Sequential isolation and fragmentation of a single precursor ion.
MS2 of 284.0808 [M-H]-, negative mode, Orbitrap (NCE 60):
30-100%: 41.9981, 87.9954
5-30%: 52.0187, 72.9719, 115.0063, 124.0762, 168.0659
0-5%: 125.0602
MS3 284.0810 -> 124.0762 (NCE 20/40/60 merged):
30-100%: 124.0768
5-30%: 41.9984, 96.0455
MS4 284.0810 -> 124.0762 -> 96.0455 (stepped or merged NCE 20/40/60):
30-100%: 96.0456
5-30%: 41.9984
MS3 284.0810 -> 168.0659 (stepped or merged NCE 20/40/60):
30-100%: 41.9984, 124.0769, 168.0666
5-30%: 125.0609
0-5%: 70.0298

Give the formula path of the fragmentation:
C12H15ClN3O3- -(C5H5ClN2O2)-> C7H10NO- -(C2H4)-> C5H6NO-
C12H15ClN3O3- -(C4H5ClN2)-> C8H10NO3-
Formula: C12H16ClN3O3
Name: 4-(4-chloro-1-methyl-1H-pyrazole-5-amido)cyclohexane-1-carboxylic acid
Smiles: Cn1ncc(Cl)c1C(=O)NC1CCC(C(=O)O)CC1
